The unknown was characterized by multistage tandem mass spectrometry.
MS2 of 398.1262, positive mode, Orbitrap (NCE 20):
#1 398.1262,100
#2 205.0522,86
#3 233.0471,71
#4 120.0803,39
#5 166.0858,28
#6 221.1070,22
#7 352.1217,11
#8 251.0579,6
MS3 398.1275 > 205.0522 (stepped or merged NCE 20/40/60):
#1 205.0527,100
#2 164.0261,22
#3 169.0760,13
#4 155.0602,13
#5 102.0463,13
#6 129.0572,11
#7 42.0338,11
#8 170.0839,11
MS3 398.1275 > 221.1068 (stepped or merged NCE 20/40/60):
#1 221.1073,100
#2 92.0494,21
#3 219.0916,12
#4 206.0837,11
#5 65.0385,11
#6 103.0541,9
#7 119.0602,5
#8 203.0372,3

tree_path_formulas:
C21H21ClN3O3+ -(C10H11NO3)-> C11H10ClN2+
Ionized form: [M+H]+
What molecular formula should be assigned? C21H20ClN3O3
Putative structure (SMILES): Cc1[nH]nc(-c2ccc(Cl)cc2)c1CC(=O)NC(Cc1ccccc1)C(=O)O
